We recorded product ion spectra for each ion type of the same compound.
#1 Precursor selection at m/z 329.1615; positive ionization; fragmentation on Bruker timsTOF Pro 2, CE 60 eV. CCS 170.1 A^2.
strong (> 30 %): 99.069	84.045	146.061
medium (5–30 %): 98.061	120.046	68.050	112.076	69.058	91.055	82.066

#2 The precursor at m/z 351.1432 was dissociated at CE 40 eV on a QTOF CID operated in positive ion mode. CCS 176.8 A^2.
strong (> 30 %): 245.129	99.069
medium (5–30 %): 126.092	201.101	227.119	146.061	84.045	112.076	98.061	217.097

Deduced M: 328.1542 from 329.1615 as [M+H]+; 328.1540 from 351.1432 as [M+Na]+.
Question: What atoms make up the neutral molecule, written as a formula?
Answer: C17H20N4O3
Question: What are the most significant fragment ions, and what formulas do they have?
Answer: from the [M+H]+ precursor, 146.061 C9H8NO+; 120.046 C7H6NO+; 98.061 C5H8NO+; 84.045 C4H6NO+; 68.050 C4H6N+
Question: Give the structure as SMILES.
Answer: Cc1noc(C2C(C)OCCN2CCOc2ccccc2C#N)n1
